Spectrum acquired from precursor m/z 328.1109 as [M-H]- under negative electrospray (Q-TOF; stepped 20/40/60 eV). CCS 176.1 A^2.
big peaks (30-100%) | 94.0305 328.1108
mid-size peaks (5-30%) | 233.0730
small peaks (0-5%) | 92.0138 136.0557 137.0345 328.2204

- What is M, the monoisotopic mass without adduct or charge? 329.1176
- Formula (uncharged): C17H16FN3O3
- Rings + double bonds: 11
- Which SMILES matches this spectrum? O=C(NC1CCN(Cc2ccc(F)cc2)C1=O)c1cccc(=O)[nH]1
